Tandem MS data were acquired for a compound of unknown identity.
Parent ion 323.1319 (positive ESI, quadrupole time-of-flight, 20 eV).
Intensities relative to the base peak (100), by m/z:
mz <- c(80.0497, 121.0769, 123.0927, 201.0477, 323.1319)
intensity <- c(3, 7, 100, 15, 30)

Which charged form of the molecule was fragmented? [M+H]+. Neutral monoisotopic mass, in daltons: 322.1241. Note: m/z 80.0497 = C5H6N+. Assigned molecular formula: C15H16F2N4O2. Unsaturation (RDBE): 9. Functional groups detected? urea, pyridine. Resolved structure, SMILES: CN(Cc1ccncc1)C(=O)Nc1cccc(OCC(F)F)n1.
